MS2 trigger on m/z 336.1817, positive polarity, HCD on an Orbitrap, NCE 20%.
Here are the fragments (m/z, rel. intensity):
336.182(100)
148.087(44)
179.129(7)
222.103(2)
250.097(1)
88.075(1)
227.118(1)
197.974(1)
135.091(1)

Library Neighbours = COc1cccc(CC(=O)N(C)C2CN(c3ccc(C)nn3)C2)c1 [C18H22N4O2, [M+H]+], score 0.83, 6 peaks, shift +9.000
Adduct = [M+H]+
Formula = C19H21N5O
Rdbe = 12
Smiles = Cc1ccc(N2CC(N(C)C(=O)Cc3c[nH]c4ccccc34)C2)nn1
Name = 2-(1H-indol-3-yl)-N-methyl-N-[1-(6-methylpyridazin-3-yl)azetidin-3-yl]acetamide
